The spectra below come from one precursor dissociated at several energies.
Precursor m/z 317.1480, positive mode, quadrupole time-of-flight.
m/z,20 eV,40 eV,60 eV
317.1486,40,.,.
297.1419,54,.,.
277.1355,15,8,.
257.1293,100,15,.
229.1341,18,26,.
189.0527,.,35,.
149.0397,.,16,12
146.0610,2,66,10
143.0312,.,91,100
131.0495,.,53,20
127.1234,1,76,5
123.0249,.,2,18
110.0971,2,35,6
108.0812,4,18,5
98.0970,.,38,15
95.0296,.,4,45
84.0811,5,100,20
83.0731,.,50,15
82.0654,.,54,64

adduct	[M+H]+
formula	C15H19F3N2O2
smiles	CC(Oc1ccccc1C(F)(F)F)C(=O)N1CCC(CN)C1
